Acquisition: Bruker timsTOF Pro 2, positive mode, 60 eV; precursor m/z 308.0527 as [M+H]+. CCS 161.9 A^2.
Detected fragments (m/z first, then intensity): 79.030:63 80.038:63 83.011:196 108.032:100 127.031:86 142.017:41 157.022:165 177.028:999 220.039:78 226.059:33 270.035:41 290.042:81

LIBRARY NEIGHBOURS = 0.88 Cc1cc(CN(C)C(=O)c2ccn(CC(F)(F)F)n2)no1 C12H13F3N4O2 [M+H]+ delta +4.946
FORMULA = C10H9ClF3N5O
FRAGMENTS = 290.042 C10H8ClF3N5+; 220.039 C9H7ClN5+; 83.011 C2H2F3+
SMILES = Cn1cc(Cl)c(NC(=O)c2ccn(CC(F)(F)F)n2)n1
